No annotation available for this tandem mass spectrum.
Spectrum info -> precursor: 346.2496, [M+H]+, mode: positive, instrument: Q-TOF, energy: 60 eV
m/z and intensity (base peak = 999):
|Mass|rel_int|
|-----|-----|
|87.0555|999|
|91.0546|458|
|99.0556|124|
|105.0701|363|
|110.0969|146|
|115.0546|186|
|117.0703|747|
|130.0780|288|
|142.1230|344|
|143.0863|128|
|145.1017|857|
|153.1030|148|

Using [M+H]+, the arithmetic 346.2496 - 1.0073 gives 345.2423 Da for M.
Exam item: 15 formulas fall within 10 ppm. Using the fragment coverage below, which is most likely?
C17H32FN3O3 -1.3 ppm, 43%
C20H31N3O2 +2.0 ppm, 100%
C13H28FN9O +6.5 ppm, 60%
C25H31N -9.6 ppm, 66%
C16H27N9 +9.8 ppm, 66%
Under C20H31N3O2, m/z 87.0555 reads as C3H7N2O+; under C25H31N it has no valid formula.
Final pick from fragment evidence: C20H31N3O2, at +2.0 ppm, RDBE 7.
Fragments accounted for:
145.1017 C11H13+, loss of C9H19N3O2
117.0703 C9H9+, loss of C11H23N3O2
105.0701 C8H9+, loss of C12H23N3O2
91.0546 C7H7+, loss of C13H25N3O2; benzyl/tropylium
87.0555 C3H7N2O+, loss of C17H25NO
The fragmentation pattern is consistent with COC1CCN(CCNC(=O)NC2CCCCc3ccccc32)CC1, formula C20H31N3O2.
